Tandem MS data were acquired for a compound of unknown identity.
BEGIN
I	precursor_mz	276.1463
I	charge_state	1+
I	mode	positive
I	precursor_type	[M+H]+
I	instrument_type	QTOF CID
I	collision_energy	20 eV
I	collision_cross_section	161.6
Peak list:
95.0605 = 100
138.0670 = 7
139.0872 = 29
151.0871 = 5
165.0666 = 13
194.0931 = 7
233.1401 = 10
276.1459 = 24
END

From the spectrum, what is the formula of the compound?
C13H17N5O2
Proposed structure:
COc1ccc(C)nc1NC(=O)NCc1ccnn1C
